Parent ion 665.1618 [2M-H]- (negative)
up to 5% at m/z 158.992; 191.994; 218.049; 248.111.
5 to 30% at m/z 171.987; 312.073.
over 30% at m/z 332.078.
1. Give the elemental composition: C14H17F2NO4S
2. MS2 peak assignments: 171.987 C6H3FNO2S-
3. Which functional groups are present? carboxylic acid, sulfonamide, benzene ring, aryl fluoride
4. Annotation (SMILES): O=S(=O)(NCC1CCC(C(=O)O)CC1)c1c(F)cccc1F
5. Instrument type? Bruker timsTOF Pro 2
6. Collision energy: 40 eV
7. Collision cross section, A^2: 236.0
